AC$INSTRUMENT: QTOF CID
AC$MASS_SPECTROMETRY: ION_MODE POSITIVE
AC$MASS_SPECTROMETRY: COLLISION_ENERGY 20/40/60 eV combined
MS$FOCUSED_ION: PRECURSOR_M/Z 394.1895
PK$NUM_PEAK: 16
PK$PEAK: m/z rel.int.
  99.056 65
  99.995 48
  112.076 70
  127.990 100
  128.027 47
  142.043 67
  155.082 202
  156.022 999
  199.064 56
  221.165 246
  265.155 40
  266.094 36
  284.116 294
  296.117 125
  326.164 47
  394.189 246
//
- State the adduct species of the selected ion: [M+H]+
- Assigned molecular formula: C20H28ClN3O3
- Functional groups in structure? amide; aryl chloride
- What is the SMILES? CCn1cc(Cl)cc1C(=O)N1CCN(C(=O)C2CC2)C2(CCOCC2)CC1
